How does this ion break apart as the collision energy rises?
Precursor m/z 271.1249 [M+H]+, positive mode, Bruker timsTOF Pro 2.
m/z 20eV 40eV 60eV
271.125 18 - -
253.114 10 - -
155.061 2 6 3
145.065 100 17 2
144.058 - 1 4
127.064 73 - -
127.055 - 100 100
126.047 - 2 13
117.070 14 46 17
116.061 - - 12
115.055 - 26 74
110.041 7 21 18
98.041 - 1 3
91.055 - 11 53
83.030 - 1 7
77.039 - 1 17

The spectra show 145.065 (C10H9O+) as the strongest signal at low energy, with 127.055 (C10H7+) taking its place at high energy.
1. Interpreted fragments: 145.065 C10H9O+; 127.055 C10H7+; 117.070 C9H9+; 115.055 C9H7+; 110.041 C6H5FN+
2. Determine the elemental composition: C16H15FN2O
3. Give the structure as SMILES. O=C(NCc1ncccc1F)C1CC1c1ccccc1
